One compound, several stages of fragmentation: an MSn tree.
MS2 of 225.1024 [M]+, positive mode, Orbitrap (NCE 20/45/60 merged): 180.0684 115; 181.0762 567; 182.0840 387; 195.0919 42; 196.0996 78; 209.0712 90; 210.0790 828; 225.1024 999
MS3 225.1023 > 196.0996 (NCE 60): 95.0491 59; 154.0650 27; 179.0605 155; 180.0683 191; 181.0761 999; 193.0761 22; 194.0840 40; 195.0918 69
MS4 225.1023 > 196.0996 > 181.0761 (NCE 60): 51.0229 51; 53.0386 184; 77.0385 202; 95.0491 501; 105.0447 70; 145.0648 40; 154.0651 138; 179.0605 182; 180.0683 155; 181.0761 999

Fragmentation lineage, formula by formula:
C14H13N2O+ -(CHO)-> C13H12N2+ -(CH3)-> C12H9N2+
Formula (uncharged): C14H13N2O+
Compound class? Benzodiazines
Structure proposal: COc1cccc2c1nc1ccccc1[n+]2C
Title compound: 1-methoxy-5-methylphenazin-5-ium
